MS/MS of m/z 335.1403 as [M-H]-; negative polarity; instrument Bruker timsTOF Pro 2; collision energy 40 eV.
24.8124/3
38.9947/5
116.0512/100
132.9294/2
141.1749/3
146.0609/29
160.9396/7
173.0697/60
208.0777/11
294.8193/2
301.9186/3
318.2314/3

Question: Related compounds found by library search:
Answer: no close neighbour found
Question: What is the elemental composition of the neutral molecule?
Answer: C20H20N2O3
Question: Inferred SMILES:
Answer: c1cc2cccc(C(=O)N3CC(O)CC3c3cccc(OC)c3)c2[nH]1
